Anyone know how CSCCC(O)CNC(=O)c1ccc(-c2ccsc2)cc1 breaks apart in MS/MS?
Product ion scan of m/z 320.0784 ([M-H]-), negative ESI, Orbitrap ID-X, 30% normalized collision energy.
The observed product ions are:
41.9980 <4> "CNO-"
46.9955 <100> "CH3S-"
159.0265 <49> "C10H7S-"
186.0377 <3> "C11H8NS-"
202.0323 <17> "C11H8NOS-"
214.0335 <2>
216.0479 <52> "C12H10NOS-"
244.0427 <30> "C13H10NO2S-"
254.0630 <3> "C15H12NOS-"
270.0584 <15>
272.0741 <98> "C15H14NO2S-"
320.0773 <22> "C16H18NO2S2-"
